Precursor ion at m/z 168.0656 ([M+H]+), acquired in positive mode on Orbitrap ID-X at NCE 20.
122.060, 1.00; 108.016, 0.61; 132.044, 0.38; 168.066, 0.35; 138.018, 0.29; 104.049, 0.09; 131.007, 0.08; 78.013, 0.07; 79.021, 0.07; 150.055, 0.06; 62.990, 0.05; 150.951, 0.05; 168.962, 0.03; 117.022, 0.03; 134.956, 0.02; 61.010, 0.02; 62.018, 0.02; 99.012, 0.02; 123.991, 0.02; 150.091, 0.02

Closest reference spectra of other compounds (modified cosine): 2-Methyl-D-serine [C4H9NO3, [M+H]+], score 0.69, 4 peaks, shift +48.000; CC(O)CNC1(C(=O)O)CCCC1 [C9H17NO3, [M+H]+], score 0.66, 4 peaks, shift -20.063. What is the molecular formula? C8H9NO3.
